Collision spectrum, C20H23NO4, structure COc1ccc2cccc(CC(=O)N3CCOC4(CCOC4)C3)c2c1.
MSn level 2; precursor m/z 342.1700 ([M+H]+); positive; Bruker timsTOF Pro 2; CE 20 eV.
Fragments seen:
- +++ (30-100%): 144.103 [C7H14NO2+],171.081 [C12H11O+],342.171 [C20H24NO4+]
- ++ (5-30%): 83.050 [C5H7O+],126.092 [C7H12NO+],272.129 [C16H18NO3+]
- + (0-5%): 74.061 [C3H8NO+],199.076 [C13H11O2+]
CCS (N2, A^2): 179.3
